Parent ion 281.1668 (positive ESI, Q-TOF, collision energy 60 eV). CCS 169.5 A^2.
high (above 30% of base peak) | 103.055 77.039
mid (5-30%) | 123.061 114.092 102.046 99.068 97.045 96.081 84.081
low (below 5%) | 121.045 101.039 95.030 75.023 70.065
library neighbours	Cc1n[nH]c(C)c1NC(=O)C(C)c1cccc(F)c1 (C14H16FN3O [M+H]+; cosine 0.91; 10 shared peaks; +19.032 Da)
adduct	[M+H]+
formula	C15H21FN2O2
precursor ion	C15H22FN2O2+
fragments	123.061 C8H8F+, 114.092 C6H12NO+, 103.055 C8H7+, 84.081 C5H10N+, 77.039 C6H5+
smiles	C1C(C)OCCN1CC(=O)NC(C)c1ccc(F)cc1
